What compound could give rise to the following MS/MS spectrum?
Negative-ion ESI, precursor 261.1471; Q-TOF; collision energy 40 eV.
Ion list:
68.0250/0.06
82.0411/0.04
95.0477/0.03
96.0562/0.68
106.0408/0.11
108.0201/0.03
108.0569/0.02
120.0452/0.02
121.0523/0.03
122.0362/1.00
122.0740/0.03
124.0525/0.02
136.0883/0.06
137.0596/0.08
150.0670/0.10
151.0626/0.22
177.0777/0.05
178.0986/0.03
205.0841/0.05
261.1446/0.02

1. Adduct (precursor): [M-H]-
2. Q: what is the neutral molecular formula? C12H18N6O
3. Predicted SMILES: Cc1cc(NC(=O)Cn2ccnn2)n(C(C)(C)C)n1
